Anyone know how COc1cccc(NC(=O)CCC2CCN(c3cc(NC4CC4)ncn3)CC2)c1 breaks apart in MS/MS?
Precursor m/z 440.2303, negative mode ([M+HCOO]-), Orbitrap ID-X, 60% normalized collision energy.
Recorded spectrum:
strong (>30%): 44.9976 149.0824 122.0604 134.0240
medium (5-30%): 161.0824 107.0370 229.1447 95.0859 108.0441
weak (<5%): 271.1557 176.0709 394.2231
